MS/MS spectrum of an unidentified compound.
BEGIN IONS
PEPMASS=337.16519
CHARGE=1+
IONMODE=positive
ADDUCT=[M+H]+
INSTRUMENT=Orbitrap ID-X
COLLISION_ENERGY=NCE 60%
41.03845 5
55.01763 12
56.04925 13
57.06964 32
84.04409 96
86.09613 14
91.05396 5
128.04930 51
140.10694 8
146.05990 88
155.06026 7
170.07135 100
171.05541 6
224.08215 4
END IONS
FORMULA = C19H20N4O2
SMILES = CC(C)CN1CC(c2nc(-c3nccc4ccccc34)no2)CC1=O
